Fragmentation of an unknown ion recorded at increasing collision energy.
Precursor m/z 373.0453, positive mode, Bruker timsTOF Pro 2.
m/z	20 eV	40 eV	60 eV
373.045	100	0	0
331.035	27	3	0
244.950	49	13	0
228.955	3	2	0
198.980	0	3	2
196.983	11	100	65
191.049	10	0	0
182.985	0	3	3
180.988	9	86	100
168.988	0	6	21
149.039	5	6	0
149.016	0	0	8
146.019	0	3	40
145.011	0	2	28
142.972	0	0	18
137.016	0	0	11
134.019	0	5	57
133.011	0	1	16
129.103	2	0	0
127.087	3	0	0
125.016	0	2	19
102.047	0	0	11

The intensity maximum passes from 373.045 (C15H18ClN2O3S2+) at low energy to 180.988 (C9H6ClS+) at high energy.
Ionization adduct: [M+H]+
Assign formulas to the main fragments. 331.035 C13H16ClN2O2S2+, 244.950 C9H6ClO2S2+, 180.988 C9H6ClS+, 168.988 C8H6ClS+, 146.019 C9H6S+, 145.011 C9H5S+, 133.011 C8H5S+, 125.016 C7H6Cl+
Empirical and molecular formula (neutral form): C15H17ClN2O3S2
Inferred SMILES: CC(=O)N1CCC(NS(=O)(=O)c2c(C)sc3ccc(Cl)cc23)C1
